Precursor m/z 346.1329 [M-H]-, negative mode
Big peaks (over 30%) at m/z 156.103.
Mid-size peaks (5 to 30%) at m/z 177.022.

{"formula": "C18H22ClN3O2", "smiles": "n1[nH]cc(CN2CCCC(CC)(C(=O)O)C2)c1-c1cccc(Cl)c1", "name": "1-{[3-(3-chlorophenyl)-1H-pyrazol-4-yl]methyl}-3-ethylpiperidine-3-carboxylic acid", "instrument": "Bruker timsTOF Pro 2", "collision_energy": "stepped 20/40/60 eV", "ccs": "206.8"}
